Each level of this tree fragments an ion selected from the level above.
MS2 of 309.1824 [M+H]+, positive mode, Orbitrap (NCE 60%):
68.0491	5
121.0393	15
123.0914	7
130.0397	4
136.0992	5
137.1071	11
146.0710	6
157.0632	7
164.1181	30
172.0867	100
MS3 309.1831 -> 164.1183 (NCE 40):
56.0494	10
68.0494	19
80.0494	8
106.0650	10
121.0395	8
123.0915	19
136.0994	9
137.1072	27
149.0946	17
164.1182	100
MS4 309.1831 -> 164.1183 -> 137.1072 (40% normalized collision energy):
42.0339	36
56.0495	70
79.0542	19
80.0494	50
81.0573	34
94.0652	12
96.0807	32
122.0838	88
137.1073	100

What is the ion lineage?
C17H21N6+ -(C8H7N3)-> C9H14N3+ -(CHN)-> C8H13N2+
{"formula": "C17H20N6", "smiles": "CCc1cc(N2CCN(c3cc(C#N)ccn3)CC2)nc(C)n1", "name": "2-[4-(6-ethyl-2-methylpyrimidin-4-yl)piperazin-1-yl]pyridine-4-carbonitrile"}
